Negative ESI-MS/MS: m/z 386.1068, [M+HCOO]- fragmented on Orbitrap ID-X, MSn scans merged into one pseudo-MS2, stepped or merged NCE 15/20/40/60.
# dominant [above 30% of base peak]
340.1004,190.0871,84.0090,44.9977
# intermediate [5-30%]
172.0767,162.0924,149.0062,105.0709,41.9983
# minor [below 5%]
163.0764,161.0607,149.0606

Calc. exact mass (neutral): 341.1086
Formulas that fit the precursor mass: C19H19NO3S (+0.1 ppm), C11H23N3O5S2 (+2.0 ppm), C14H14F3N5O2 (-4.0 ppm); 34 CHNOPSFCl formulas within 5 ppm
Which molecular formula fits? C19H19NO3S
Main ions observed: 340.1004 C19H18NO3S-; 190.0871 C11H12NO2-; 172.0767 C11H10NO-; 162.0924 C10H12NO-; 149.0062 C8H5OS-; 105.0709 C8H9-; 84.0090 C3H2NO2-; 41.9983 CNO-
Losses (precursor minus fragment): CH2O2 (formic acid from the adduct) to 340.1004
Which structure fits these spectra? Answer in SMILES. Cc1ccc(C(=O)NCC(O)c2cc(-c3ccco3)cs2)c(C)c1
